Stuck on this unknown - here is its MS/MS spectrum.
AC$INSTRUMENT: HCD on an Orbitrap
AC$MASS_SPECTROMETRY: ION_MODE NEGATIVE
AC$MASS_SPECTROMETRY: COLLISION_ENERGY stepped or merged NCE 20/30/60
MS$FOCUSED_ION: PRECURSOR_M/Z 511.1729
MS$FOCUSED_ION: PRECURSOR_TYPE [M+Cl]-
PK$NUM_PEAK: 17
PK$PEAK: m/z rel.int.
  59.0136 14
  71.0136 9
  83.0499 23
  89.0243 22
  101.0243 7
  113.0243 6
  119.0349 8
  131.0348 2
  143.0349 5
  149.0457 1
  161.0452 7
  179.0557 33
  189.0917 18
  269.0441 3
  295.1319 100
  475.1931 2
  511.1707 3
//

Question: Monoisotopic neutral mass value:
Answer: 476.2046
Question: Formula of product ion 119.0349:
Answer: C4H7O4-
Question: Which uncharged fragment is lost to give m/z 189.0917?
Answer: C13H19ClO7
Question: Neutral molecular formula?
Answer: C25H32O9
Question: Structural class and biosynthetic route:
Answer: Shikimates and Phenylpropanoids / Diarylheptanoids
Question: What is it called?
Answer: 1,7-bis(4-hydroxyphenyl)-5-[(2R,3R,4S,5S,6R)-3,4,5-trihydroxy-6-(hydroxymethyl)oxan-2-yl]oxyheptan-3-one
Question: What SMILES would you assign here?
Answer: O1C(CO)C(O)C(O)C(O)C1OC(CCc1ccc(O)cc1)CC(=O)CCc1ccc(O)cc1
Question: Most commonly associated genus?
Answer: Betula
